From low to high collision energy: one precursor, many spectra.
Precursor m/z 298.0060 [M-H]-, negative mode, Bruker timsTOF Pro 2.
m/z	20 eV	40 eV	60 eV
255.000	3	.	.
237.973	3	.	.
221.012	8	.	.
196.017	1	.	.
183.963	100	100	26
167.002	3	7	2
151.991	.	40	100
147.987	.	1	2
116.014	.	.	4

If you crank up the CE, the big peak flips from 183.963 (C7H3ClNOS-) to 151.991 (C7H3ClNO-).
1. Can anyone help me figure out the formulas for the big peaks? 183.963 C7H3ClNOS-; 151.991 C7H3ClNO-
2. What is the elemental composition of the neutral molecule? C11H10ClN3O3S
3. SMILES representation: NC(=O)NC(=O)CCSc1nc2cc(Cl)ccc2o1
4. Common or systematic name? {3-[(5-chloro-1,3-benzoxazol-2-yl)sulfanyl]propanoyl}urea
